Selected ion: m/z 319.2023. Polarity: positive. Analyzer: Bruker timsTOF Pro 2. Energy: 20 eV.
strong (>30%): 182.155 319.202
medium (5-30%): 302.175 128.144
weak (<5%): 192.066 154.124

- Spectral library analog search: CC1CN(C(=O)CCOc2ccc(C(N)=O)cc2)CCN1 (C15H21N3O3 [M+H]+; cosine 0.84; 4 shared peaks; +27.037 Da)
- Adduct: [M+H]+
- Provide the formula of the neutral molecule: C18H26N2O3
- What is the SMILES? CC1CCCC(C)N(C(=O)CCOc2ccc(C(N)=O)cc2)C1
